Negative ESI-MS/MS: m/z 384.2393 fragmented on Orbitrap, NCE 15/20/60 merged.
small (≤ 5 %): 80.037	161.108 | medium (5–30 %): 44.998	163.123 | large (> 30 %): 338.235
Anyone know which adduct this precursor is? [M+HCOO]-. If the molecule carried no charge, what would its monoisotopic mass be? 339.2423. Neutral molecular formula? C20H29N5. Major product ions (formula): 338.235 C20H28N5-, 163.123 C10H15N2-, 80.037 C4H4N2-. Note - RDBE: 9. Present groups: secondary amine, pyridine, pyrrolidine, imidazole. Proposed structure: c1cc(CNC(c2ncc[nH]2)C2CCCCC2)cc(N2CCCC2)n1.
